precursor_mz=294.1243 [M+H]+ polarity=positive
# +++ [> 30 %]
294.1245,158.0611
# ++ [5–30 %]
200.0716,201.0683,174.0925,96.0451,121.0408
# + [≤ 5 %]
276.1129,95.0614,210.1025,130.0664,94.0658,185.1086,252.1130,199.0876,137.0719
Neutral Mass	293.1164
Formula	C17H15N3O2
Smiles	Cc1ccccc1-c1noc(C)c1C(=O)Nc1ccncc1
Name	5-methyl-3-(2-methylphenyl)-N-(pyridin-4-yl)-1,2-oxazole-4-carboxamide
Instrument	Bruker timsTOF Pro 2
Collision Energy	20 eV
Ccs	169.8
